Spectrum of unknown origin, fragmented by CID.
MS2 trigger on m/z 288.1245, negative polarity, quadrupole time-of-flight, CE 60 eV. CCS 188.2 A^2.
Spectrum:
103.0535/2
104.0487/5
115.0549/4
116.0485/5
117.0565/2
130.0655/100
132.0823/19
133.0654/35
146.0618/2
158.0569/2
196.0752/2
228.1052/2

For [M-H]- the neutral molecule weighs 288.1245 + 1.0073 = 289.1318.
22 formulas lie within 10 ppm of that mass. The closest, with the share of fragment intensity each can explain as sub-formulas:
C7H21FN5O4P +0.9 ppm, 97%
C16H19NO4 +1.3 ppm, 98%
C10H20N5O3P +4.8 ppm, 99%
C9H16FN7O3 +6.6 ppm, 99%
Equal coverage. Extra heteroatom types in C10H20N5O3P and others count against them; C16H19NO4 stands (+1.3 ppm, RDBE 8).
Which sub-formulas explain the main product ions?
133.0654 C9H9O-, loss of C7H9NO3
132.0823 C9H10N-, loss of C7H8O4
130.0655 C9H8N-, loss of C7H10O4
116.0485 C8H6N-, loss of C8H12O4
104.0487 C7H6N-, loss of C9H12O4
So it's C1COCCC1C(=O)N1CCc2c(cccc2C(=O)O)C1, which fits C16H19NO4.
